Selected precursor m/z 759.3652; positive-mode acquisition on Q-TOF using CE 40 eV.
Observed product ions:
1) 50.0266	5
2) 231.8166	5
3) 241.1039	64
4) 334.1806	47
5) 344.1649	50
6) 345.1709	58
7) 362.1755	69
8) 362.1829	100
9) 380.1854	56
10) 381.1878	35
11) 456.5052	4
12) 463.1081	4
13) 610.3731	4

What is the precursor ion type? [2M+H]+. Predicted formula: C23H25NO4. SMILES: O=C(Nc1cccc(COCCc2ccccc2)c1)C1CC2(C1)CC2C(=O)O.
